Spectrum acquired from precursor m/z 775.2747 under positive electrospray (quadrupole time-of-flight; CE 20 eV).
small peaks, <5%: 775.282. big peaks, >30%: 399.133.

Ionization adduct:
[2M+Na]+
Formula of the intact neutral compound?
C22H20N2O4
